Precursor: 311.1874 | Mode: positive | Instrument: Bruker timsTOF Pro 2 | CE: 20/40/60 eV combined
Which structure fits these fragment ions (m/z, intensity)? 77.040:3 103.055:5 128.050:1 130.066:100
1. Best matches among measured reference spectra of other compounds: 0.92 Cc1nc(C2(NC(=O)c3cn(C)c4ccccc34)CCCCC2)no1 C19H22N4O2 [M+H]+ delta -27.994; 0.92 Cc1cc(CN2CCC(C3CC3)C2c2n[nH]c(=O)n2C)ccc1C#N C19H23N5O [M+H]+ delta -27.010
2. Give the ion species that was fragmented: [M+H]+
3. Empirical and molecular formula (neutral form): C18H22N4O
4. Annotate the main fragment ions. 130.066 C9H8N+; 77.040 C6H5+
5. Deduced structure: OC1CC(Cn2cccn2)CC1NCc1cccc2cc[nH]c12
